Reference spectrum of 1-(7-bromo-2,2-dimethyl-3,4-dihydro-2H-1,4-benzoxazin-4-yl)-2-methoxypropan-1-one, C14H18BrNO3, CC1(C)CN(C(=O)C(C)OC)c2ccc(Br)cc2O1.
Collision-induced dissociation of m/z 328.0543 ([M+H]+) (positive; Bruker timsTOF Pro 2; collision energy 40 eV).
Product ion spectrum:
**tall [>30%]** 146.0609 / 174.0919 / 176.0714
**medium [5-30%]** 133.0531 / 147.0686 / 148.0763 / 159.0689 / 163.1005 / 188.1078 / 189.0794 / 189.1140 / 202.0872 / 216.1028 / 217.1102 / 242.0190 / 268.0339
